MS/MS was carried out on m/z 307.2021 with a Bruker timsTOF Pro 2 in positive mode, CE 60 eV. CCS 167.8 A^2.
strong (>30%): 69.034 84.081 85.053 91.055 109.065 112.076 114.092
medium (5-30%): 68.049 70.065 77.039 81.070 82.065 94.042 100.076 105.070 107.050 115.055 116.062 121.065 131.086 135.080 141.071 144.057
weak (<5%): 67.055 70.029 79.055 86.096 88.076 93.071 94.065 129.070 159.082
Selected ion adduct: [M+H]+
Mass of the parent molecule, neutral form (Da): 306.1943
Can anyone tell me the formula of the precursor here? C17H27N2O3+
For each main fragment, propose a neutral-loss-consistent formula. 114.092 C6H12NO+; 112.076 C6H10NO+; 91.055 C7H7+; 85.053 C4H7NO+; 69.034 C4H5O+
Composition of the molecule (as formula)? C17H26N2O3
Functional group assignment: amide, tertiary amine, benzene ring, morpholine
Inferred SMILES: Cc1ccccc1OCCCC(=O)NCCN1CCOCC1
